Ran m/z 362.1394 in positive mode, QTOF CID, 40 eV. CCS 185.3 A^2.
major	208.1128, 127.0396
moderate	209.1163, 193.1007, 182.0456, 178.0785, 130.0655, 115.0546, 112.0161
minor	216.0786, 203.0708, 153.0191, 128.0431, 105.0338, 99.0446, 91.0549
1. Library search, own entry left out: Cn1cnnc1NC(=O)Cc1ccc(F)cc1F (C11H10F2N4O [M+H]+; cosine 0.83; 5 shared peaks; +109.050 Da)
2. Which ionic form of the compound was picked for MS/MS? [M+H]+
3. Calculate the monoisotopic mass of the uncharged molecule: 361.1314
4. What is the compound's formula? C22H19NO4
5. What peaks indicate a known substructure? 91.0549 = benzyl/tropylium
6. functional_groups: amide; methoxy; benzene ring
7. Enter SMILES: c1ccc2c(c1)CCN(C(=O)c1cc(=O)c(OC)co1)C2c1ccccc1
8. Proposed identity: 5-methoxy-2-[(1R)-1-phenyl-1,2,3,4-tetrahydroisoquinoline-2-carbonyl]-4H-pyran-4-one
